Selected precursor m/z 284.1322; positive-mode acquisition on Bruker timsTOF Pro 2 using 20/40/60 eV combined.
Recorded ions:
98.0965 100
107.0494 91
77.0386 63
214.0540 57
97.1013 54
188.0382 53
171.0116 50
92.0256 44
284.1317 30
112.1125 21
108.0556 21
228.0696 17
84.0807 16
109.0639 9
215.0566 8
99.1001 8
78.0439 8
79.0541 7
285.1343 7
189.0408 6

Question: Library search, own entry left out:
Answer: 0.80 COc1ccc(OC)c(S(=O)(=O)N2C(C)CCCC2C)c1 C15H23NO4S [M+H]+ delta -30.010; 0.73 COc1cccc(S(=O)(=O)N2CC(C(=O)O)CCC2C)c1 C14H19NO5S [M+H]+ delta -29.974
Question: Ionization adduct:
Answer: [M+H]+
Question: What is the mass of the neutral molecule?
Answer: 283.1242
Question: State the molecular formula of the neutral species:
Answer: C14H21NO3S
Question: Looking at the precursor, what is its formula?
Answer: C14H22NO3S+
Question: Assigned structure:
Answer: COc1cccc(S(=O)(=O)N2C(C)CCCC2C)c1
